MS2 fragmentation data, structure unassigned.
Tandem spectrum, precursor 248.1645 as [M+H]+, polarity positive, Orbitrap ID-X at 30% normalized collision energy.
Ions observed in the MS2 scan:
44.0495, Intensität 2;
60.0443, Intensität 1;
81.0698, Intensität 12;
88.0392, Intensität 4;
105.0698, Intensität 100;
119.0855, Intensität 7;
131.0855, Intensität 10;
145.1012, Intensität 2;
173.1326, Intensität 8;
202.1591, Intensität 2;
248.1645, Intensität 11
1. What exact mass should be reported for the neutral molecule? 247.1572
2. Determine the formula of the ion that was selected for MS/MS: C15H22NO2+
3. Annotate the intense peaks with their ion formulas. 173.1326 C13H17+, 131.0855 C10H11+, 119.0855 C9H11+, 105.0698 C8H9+, 88.0392 C3H6NO2+, 81.0698 C6H9+
4. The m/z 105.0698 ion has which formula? C8H9+
5. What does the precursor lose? C2H5NO2 (glycine) to 173.1326
6. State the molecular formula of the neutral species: C15H21NO2
7. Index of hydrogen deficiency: 6
8. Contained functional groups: carboxylic acid; tertiary amine; benzene ring; piperidine
9. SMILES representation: Cc1ccc(C2C(C)CCCN2CC(=O)O)cc1
